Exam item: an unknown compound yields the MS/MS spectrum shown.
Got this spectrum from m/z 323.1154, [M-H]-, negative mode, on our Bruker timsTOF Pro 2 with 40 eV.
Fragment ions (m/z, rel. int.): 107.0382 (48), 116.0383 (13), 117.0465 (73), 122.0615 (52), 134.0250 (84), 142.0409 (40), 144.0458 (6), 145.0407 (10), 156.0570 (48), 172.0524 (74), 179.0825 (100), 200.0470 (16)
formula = C17H16N4O3
smiles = COc1cccc(NC(=O)CNC(=O)c2ccc3[nH]ncc3c2)c1
